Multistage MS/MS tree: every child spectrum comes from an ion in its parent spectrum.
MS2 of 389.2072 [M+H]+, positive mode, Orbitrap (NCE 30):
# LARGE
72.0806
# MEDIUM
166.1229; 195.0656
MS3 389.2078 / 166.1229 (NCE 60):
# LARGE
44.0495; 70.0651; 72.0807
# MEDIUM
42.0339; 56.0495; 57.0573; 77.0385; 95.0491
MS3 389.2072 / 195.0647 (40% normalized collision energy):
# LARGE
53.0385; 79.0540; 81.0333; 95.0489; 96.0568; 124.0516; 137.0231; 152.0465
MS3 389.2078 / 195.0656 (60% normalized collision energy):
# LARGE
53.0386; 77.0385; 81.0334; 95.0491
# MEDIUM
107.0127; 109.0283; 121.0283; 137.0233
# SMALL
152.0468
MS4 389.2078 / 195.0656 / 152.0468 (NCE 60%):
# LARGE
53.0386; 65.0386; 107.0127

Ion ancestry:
C21H29N2O5+, minus C11H13NO4 gives C10H16NO+
C21H29N2O5+, minus C11H18N2O gives C10H11O4+, minus C2H3O gives C8H8O3+
Neutral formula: C21H28N2O5. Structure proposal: COc1cc(C(=O)NCc2ccc(OCCN(C)C)cc2)cc(OC)c1OC. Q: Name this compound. trimethobenzamide.
